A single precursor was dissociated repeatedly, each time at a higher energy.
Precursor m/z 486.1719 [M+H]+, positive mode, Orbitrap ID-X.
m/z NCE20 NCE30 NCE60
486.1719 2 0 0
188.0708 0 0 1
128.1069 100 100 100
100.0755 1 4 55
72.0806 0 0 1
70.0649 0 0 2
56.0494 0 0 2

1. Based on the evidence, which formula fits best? C24H25ClFN5O3
2. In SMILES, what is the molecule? C=CC(=O)Nc1cc2c(Nc3ccc(F)c(Cl)c3)ncnc2cc1OCCCN1CCOCC1
3. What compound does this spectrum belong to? Canertinib
